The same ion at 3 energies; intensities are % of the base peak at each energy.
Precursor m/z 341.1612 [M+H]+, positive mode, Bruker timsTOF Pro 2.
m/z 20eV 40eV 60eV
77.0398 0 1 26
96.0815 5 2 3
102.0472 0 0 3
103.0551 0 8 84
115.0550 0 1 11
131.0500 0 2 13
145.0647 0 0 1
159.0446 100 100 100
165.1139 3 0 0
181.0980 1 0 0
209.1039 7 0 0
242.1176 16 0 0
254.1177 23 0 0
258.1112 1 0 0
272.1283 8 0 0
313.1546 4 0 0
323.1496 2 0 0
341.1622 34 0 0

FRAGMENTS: 254.1177 C16H16NO2+; 242.1176 C15H16NO2+; 159.0446 C10H7O2+; 131.0500 C9H7O+; 115.0550 C9H7+; 103.0551 C8H7+; 77.0398 C6H5+
FORMULA: C18H20N4O3
SMILES: Cc1c(C(=O)N2CCCC(O)(Cn3ccnn3)C2)oc2ccccc12
